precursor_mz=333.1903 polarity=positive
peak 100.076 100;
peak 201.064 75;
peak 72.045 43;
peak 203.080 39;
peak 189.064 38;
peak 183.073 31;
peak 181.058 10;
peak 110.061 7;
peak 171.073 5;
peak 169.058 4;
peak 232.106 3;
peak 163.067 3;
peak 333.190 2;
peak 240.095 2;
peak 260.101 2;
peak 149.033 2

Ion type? [M+H]+
Give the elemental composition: C15H23F3N4O
Identify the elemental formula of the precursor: C15H24F3N4O+
Identify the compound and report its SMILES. CCN(CC)C(=O)N(C)CC1CCc2nc(C(F)(F)F)cn2C1
Can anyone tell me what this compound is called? 3,3-diethyl-1-methyl-1-{[2-(trifluoromethyl)-5H,6H,7H,8H-imidazo[1,2-a]pyridin-6-yl]methyl}urea
MS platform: Bruker timsTOF Pro 2
Which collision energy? 40 eV
Collision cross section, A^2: 173.7
